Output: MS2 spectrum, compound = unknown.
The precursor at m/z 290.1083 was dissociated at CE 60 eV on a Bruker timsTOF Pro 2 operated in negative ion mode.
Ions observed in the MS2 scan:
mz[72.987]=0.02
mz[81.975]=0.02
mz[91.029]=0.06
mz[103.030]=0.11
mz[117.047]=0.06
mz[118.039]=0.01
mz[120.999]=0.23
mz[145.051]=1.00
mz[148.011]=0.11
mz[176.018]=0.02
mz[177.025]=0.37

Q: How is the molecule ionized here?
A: [M-H]-
Q: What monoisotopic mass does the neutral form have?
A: 291.1154
Q: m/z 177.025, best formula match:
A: C7H5N4S-
Q: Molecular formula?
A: C13H17N5OS
Q: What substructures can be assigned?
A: amide; thioether; pyridine
Q: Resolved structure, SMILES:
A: CN(C)C(=O)CCCSc1n[nH]c(-c2cccnc2)n1
